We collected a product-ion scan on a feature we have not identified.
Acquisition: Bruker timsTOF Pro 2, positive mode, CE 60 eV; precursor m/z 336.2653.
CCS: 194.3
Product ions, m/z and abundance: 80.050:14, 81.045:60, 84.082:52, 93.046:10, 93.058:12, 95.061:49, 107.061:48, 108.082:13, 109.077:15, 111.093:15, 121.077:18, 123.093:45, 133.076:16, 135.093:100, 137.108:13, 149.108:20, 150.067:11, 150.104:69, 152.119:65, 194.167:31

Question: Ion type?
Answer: [M+H]+
Question: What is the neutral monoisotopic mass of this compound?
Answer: 335.2573
Question: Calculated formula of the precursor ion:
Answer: C19H34N3O2+
Question: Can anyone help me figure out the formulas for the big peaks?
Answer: 152.119 C8H14N3+, 150.104 C8H12N3+, 135.093 C8H11N2+, 123.093 C7H11N2+, 107.061 C6H7N2+, 95.061 C5H7N2+, 84.082 C5H10N+, 81.045 C4H5N2+
Question: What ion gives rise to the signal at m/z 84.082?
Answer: C5H10N+
Question: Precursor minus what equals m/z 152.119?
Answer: C11H20O2
Question: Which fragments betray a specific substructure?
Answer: 84.082 = tetrahydropyridinium (piperidine type)
Question: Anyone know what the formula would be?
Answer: C19H33N3O2
Question: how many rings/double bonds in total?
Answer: 5
Question: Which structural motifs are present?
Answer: amide; alcohol; piperidine; pyrazole
Question: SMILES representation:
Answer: n1ccc(C2CCN(C(=O)CC(O)CC(C)(C)C)CC2)n1CCC
